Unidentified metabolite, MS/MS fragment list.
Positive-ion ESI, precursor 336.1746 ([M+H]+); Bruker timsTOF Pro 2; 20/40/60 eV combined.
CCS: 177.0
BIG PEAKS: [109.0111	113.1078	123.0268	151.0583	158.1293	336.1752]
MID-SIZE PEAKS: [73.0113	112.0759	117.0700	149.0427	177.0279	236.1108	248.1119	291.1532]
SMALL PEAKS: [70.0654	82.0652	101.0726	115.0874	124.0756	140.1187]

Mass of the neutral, [M+H]+ basis: 336.1746 - 1.0073 = 335.1673 Da
Even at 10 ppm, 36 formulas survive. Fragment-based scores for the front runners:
C14H26FN3O3S -1.7 ppm, 82%
C17H25N3O2S +1.7 ppm, 97%
C10H22FN9OS +6.3 ppm, 97%
C12H23F2N7S -9.1 ppm, 64%
C13H21N9S +9.7 ppm, 64%
Result: C17H25N3O2S (+1.7 ppm, RDBE 7). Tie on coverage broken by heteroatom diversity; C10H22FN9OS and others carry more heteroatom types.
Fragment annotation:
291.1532 C16H23N2OS+, loss of formamide (or NH3 + CO) (CH3NO)
158.1293 C7H16N3O+, loss of C10H10OS
151.0583 C9H11S+, loss of C8H15N3O2
149.0427 C9H9S+, loss of C8H17N3O2
123.0268 C7H7S+, loss of C10H19N3O2
113.1078 C6H13N2+, loss of C11H13NO2S
109.0111 C6H5S+, loss of C11H21N3O2
Substructures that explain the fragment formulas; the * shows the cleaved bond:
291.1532 *CN1CCCN(C(=O)C(CC)Sc2ccccc2)CC1
158.1293 *N1CCCN(CC(N)=O)CC1
151.0583 *C(CC)Sc1ccccc1
149.0427 *C(CC)Sc1ccccc1
Answer: C17H25N3O2S, CCC(Sc1ccccc1)C(=O)N1CCCN(CC(N)=O)CC1
Isomers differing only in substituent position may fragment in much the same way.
